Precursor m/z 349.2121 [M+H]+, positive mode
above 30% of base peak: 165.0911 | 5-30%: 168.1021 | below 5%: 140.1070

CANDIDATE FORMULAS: C19H28N2O4 (-0.2 ppm), C12H28N8O2S (-2.2 ppm), C14H28F4N2O3 (+3.5 ppm), C20H29FN2S (+3.7 ppm), C20H24N6 (-4.1 ppm); 17 CHNOPSFCl formulas within 5 ppm
FORMULA: C19H28N2O4
FRAGMENTS: 168.1021 C9H14NO2+, 165.0911 C10H13O2+, 140.1070 C8H14NO+
GROUPS: amide; lactam; methoxy; benzene ring
SMILES: C1CCCCC(=O)N(CC(=O)NC(C)c2ccc(OC)c(OC)c2)C1
INSTRUMENT: Orbitrap ID-X
COLLISION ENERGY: 20% (normalized)
